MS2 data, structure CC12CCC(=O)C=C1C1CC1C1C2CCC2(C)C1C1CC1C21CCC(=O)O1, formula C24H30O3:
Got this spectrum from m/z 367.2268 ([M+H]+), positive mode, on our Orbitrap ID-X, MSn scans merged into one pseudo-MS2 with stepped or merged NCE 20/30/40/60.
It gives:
MZ         RA
---------------------
67.054     19.6
79.054     23.5
83.049     20.3
91.054     32.0
93.069     27.5
97.065     100.0
105.070    33.4
119.085    17.9
131.085    26.0
143.085    18.4
152.062    43.9
157.101    22.9
165.070    38.2
171.117    25.1
178.078    24.2
367.226    99.5
